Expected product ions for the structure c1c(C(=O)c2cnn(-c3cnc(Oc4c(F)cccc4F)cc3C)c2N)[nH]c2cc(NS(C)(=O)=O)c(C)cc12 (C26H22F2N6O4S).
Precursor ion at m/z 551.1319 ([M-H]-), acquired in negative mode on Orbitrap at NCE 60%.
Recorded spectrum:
above 30% of base peak: 78.9854 [CH3O2S-],223.0540,63.9619 [O2S-] | 5-30%: 211.0748,145.0766 [C9H9N2-],65.0140 [C3HN2-],144.0687,210.0668,182.0715,293.0477,236.0698,76.9697 [CHO2S-]
